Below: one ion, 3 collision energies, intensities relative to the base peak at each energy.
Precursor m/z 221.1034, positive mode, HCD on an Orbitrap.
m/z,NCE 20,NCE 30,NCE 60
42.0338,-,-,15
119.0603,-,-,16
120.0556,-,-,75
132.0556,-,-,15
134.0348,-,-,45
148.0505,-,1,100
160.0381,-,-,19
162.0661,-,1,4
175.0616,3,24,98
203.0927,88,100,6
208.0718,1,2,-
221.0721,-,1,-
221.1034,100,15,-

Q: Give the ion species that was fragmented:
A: [M+H]+
Q: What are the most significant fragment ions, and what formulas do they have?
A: 203.0927 C10H11N4O+, 175.0616 C8H7N4O+, 160.0381 C7H4N4O+, 132.0556 C7H6N3+
Q: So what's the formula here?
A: C10H12N4O2
Q: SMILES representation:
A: CCn1cc(C(=O)O)c(-c2cnn(C)c2)n1
